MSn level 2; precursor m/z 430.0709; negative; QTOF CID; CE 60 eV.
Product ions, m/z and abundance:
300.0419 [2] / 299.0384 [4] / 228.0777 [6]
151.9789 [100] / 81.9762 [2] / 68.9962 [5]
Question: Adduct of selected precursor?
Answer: [M+HCOO]-
Question: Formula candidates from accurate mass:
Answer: C15H19ClF3NO3S (+0.2 ppm), C21H20ClNS2 (+0.3 ppm), C13H18F3N3O3S2 (-3.8 ppm), C16H14F3N3O3S (+4.9 ppm), C13H12F5N3O5 (+7.8 ppm); 173 CHNOPSFCl formulas within 10 ppm
Question: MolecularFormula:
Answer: C16H14F3N3O3S
Question: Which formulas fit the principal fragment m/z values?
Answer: 151.9789 C4HF3NS-, 68.9962 CF3-
Question: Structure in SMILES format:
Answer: C1CN(c2cccc(C(C)NC(=O)c3csc(C(F)(F)F)n3)c2)C(=O)O1
